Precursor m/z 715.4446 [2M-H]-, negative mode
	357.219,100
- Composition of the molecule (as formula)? C21H30N2O3
- Top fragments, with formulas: 357.219 C21H29N2O3-
- Instrument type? Bruker timsTOF Pro 2
- Which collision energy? 20 eV
- Collision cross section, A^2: 271.3
